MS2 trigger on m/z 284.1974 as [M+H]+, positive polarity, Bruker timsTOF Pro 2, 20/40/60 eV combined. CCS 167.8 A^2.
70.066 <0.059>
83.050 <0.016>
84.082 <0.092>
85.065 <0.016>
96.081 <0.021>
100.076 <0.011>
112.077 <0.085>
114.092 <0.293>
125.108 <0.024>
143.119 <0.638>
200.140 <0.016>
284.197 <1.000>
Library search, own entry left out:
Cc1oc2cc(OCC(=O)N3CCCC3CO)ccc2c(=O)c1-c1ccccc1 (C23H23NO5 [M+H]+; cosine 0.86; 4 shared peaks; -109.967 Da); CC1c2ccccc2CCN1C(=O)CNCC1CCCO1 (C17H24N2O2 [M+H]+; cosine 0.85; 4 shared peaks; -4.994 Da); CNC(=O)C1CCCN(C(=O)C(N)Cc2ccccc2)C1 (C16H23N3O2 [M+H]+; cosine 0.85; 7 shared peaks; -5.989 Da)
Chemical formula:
C14H25N3O3
Major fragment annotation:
143.119 C7H15N2O+, 114.092 C6H12NO+, 84.082 C5H10N+
Structural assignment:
CNC(=O)C1CCCN(C(=O)CNCC2CCCO2)C1
